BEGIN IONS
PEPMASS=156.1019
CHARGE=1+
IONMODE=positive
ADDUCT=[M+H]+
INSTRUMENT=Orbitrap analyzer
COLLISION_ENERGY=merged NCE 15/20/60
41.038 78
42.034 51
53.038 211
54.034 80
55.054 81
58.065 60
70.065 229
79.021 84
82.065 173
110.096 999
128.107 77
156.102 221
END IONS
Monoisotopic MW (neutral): 155.0946. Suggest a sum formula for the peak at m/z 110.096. C7H12N+. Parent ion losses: CO (carbon monoxide) to 128.107, CH2O2 (formic acid (or H2O + CO)) to 110.096, C3H6O2 (C3H6O2 (methyl acetate or propionic acid)) to 82.065. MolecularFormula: C8H13NO2. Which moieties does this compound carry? carboxylic acid; secondary amine. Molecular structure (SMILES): O=C(O)C1(NC2CC2)CCC1.
